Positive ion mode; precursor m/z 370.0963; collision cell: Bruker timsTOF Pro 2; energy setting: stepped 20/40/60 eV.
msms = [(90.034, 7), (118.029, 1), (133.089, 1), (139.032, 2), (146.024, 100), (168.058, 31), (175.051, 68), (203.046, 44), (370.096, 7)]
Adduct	[M+H]+
Neutral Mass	369.0880
Precursor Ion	C19H17ClN3O3+
Fragments	203.046 C10H7N2O3+, 175.051 C9H7N2O2+, 146.024 C8H4NO2+
Formula	C19H16ClN3O3
Rdbe	13
Groups	amide, benzene ring, pyrimidine, aryl chloride
Smiles	O=C(Cn1c(=O)[nH]c2ccccc2c1=O)N1CCc2ccc(Cl)cc2C1
